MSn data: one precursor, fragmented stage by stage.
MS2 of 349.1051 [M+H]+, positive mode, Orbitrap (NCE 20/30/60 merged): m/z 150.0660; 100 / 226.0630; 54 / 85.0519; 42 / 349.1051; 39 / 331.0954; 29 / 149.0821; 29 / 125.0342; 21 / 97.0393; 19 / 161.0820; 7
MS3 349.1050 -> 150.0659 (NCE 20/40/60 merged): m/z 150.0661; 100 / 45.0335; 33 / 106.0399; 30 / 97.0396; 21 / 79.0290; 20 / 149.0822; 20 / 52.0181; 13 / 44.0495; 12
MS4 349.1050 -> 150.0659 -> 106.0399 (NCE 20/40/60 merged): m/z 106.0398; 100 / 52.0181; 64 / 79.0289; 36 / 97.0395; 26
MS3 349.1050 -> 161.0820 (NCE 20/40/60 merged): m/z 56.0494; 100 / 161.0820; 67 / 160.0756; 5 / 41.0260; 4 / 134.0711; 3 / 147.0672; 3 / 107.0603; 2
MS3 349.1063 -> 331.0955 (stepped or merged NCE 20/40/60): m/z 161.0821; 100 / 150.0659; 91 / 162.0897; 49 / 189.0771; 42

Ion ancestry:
C16H18ClN4O3+ -(C9H10ClNO2)-> C7H8N3O+ -(C2H4O)-> C5H4N3+
C16H18ClN4O3+ -(C8H9ClO3)-> C8H9N4+
C16H18ClN4O3+ -(H2O)-> C16H16ClN4O2+
Formula	C16H17ClN4O3
Smiles	Cc1cc(OCC(=O)NCCNC(=O)c2cnccn2)ccc1Cl
